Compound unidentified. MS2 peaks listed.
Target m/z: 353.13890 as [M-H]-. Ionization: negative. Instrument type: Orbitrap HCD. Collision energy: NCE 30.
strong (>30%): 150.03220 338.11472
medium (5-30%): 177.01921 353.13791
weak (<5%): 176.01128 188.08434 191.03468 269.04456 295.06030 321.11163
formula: C21H22O5
smiles: COc1c(C=CC(=O)c2ccc(O)c(CC=C(C)C)c2)ccc(O)c1O
name: Licochalcone D
reported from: Glycyrrhiza inflata
